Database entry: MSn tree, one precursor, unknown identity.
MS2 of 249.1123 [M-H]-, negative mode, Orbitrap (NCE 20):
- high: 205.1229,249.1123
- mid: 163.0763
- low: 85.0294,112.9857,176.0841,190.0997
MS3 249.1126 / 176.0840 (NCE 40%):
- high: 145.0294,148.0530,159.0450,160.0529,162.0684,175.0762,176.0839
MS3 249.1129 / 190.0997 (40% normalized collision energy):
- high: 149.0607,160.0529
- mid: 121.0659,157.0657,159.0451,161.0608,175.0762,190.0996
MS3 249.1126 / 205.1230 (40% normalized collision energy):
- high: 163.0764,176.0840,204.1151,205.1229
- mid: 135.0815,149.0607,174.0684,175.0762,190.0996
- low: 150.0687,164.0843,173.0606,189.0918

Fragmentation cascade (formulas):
C14H17O4-, minus C3H5O2 gives C11H12O2-
C14H17O4-, minus C2H3O2 gives C12H14O2-
C14H17O4-, minus CO2 gives C13H17O2-
FORMULA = C14H18O4
SMILES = Cc1c(C)c2c(c(C)c1O)CCC(C)(C(=O)O)O2
NAME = Trolox
